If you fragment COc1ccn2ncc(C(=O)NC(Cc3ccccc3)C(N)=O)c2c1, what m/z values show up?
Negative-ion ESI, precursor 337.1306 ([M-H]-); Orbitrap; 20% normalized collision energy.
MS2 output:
large, above 30% of base peak | 147.0552 [C8H7N2O-] 190.0608 [C9H8N3O2-]
medium, 5-30% | 146.0599 337.1283 [C18H17N4O3-]
small, below 5% | 41.9979 [CNO-] 132.0318 [C7H4N2O-]
